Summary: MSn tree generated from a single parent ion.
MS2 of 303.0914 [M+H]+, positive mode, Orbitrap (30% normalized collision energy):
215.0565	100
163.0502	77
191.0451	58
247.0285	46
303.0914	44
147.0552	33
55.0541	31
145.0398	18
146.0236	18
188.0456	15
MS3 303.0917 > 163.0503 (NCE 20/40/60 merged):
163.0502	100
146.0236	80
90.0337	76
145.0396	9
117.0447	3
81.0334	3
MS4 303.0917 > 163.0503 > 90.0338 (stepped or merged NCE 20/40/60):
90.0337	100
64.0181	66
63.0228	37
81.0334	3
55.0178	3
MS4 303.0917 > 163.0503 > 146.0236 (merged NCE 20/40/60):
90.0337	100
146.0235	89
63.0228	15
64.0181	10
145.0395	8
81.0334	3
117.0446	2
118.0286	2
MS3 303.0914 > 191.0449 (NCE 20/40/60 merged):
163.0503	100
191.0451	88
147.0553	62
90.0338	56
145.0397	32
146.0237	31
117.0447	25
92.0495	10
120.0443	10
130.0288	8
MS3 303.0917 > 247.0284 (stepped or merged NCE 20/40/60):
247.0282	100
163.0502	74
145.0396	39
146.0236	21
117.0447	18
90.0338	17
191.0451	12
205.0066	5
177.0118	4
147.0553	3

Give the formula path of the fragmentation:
C14H15N4O2S+ -(C4H8)-> C10H7N4O2S+
formula	C14H14N4O2S
smiles	CCCCSc1nc(=O)c2nc3ccccc3c(=O)n2[nH]1
